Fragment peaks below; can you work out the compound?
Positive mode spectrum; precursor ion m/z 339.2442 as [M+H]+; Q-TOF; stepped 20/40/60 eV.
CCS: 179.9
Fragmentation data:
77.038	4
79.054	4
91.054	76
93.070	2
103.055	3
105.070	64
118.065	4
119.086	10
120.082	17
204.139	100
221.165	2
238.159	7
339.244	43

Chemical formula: C22H30N2O. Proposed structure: CCC(NCc1ccccc1CN1CCC(O)CC1)c1ccccc1.
